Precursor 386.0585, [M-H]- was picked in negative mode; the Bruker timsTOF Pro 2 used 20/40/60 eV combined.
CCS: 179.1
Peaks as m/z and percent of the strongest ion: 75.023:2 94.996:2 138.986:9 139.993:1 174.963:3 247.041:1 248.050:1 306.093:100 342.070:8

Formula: C15H18ClN3O5S
Precursor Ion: C15H17ClN3O5S-
Smiles: COCCn1nc(C)c(NS(=O)(=O)c2ccc(C(=O)O)c(Cl)c2)c1C
Name: 2-chloro-4-{[1-(2-methoxyethyl)-3,5-dimethyl-1H-pyrazol-4-yl]sulfamoyl}benzoic acid
